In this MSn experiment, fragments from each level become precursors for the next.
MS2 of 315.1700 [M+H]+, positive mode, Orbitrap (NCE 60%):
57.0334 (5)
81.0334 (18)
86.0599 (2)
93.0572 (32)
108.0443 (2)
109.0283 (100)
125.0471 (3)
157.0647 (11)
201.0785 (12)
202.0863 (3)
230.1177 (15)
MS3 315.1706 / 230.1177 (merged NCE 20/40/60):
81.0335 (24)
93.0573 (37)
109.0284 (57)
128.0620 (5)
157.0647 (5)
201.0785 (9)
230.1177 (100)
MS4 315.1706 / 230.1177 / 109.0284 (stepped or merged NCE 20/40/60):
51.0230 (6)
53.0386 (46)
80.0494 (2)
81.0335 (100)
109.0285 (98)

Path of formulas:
C18H23N2O3+, minus C4H7NO gives C14H16NO2+, minus C8H11N gives C6H5O2+
Q: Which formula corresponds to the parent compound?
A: C18H22N2O3
Q: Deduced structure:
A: c1cc(NC(=O)C(C)CN)ccc1Oc1ccc(OCC)cc1
